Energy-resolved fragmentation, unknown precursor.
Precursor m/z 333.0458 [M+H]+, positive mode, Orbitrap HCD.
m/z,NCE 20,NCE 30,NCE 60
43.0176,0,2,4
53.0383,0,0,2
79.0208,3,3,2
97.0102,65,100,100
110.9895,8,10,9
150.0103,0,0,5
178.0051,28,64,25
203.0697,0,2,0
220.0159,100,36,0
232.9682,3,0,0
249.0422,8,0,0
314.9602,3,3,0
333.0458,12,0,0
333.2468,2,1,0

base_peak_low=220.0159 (C11H7ClNO2+); base_peak_high=97.0102 (C5H5S+)
1. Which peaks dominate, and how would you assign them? 220.0159 C11H7ClNO2+, 178.0051 C9H5ClNO+, 97.0102 C5H5S+
2. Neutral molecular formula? C16H13ClN2O2S
3. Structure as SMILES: N(Cc1ccsc1)C(=O)c1c(-c2ccccc2Cl)noc1C
